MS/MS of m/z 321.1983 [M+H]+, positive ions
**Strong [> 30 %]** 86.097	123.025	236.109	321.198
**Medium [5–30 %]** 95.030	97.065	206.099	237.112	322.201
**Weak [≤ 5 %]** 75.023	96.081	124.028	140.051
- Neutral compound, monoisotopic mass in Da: 320.1900
- Chemical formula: C18H25FN2O2
- In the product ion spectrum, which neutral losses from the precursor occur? C5H11N (piperidine) to 236.109
- Compound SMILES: O=C(NCC1(N2CCCCC2)CCOCC1)c1ccc(F)cc1
- Which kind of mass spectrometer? Bruker timsTOF Pro 2
- Which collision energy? 20/40/60 eV combined
- CCS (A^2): 175.4
